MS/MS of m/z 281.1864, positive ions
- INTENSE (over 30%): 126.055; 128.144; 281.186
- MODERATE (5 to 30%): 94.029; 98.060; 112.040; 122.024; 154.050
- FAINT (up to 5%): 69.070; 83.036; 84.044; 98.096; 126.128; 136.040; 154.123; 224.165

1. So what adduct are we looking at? [M+H]+
2. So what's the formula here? C15H24N2O3
3. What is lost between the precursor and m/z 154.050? C8H17N
4. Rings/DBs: 5
5. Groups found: amide, methoxy
6. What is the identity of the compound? 1-(4-ethylazepan-1-yl)-3-(3-methoxy-1,2-oxazol-5-yl)propan-1-one
7. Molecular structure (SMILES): CCC1CCCN(C(=O)CCc2cc(OC)no2)CC1
8. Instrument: Bruker timsTOF Pro 2
9. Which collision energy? stepped 20/40/60 eV
10. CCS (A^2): 168.1
